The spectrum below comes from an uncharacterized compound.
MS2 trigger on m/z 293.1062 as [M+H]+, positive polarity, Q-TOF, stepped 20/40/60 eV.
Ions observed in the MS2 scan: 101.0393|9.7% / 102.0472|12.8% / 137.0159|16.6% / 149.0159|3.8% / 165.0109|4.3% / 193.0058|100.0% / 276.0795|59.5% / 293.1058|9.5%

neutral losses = H3N (ammonia) to 276.0795
formula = C15H17ClN2O2
smiles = Cc1c(C(=O)N2CCCC(N)C2)oc2ccc(Cl)cc12
name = 1-(5-chloro-3-methyl-1-benzofuran-2-carbonyl)piperidin-3-amine
